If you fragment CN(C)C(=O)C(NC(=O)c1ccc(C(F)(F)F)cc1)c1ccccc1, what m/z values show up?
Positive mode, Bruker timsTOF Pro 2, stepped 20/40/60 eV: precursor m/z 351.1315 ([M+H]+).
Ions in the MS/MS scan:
306.075, 2% C16H11F3NO2+
278.079, 44% C15H11F3NO+
173.022, 100% C8H4F3O+
145.027, 41% C7H4F3+
134.097, 6%
Ion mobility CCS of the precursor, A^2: 179.1
